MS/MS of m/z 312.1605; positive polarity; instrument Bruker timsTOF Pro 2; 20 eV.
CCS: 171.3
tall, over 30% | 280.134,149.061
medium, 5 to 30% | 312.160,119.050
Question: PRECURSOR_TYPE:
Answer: [M+H]+
Question: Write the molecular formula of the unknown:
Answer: C19H21NO3
Question: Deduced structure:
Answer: COc1cccc2c1CN(C(=O)c1ccccc1COC)CC2
